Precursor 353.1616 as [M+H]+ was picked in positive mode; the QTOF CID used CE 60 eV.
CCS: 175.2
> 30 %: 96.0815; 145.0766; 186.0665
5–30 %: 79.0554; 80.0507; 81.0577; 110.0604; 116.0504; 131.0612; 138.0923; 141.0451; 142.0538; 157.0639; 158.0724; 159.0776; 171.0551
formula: C19H20N4O3
name: 2-(3,5-dimethyl-1,2-oxazol-4-yl)-N-[4-(pyrimidin-2-yloxy)phenyl]butanamide
smiles: CCC(C(=O)Nc1ccc(Oc2ncccn2)cc1)c1c(C)noc1C
